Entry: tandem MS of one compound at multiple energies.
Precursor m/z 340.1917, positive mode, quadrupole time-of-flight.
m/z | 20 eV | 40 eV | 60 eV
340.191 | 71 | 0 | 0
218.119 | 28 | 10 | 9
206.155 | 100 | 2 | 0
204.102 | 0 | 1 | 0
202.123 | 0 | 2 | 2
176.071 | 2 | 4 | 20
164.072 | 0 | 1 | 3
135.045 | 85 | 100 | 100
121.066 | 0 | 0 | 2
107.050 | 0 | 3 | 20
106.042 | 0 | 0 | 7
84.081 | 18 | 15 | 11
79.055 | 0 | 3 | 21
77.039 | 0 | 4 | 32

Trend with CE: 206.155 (C13H20NO+) dominant early, 135.045 (C8H7O2+) dominant late.
- How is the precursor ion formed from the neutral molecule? [M+H]+
- For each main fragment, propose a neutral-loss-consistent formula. 218.119 C13H16NO2+, 206.155 C13H20NO+, 176.071 C10H10NO2+, 135.045 C8H7O2+, 107.050 C7H7O+, 84.081 C5H10N+, 79.055 C6H7+, 77.039 C6H5+
- Neutral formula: C21H25NO3
- Structure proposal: Cc1cccc(C(=O)N2CCC(Oc3c(C)cccc3C)CC2)c1O
